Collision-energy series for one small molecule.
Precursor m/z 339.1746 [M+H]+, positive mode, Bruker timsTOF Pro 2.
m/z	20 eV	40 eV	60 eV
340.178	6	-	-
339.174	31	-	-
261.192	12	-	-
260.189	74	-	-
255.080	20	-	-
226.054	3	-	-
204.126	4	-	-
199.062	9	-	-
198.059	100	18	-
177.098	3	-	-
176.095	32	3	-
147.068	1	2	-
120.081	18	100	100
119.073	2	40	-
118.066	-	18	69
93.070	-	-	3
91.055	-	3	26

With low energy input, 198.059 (C9H12NO2S+) is the prominent product ion; with high energy input, 120.081 (C8H10N+) is.
fragments: 260.189 C16H24N2O+; 255.080 C11H15N2O3S+; 198.059 C9H12NO2S+; 176.095 C10H12N2O+; 120.081 C8H10N+; 119.073 C8H9N+; 118.066 C8H8N+; 91.055 C7H7+
formula: C17H26N2O3S
name: N-(2-methylphenyl)-N-[2-oxo-2-(2,2,3,3-tetramethylazetidin-1-yl)ethyl]methanesulfonamide
smiles: Cc1ccccc1N(CC(=O)N1CC(C)(C)C1(C)C)S(C)(=O)=O
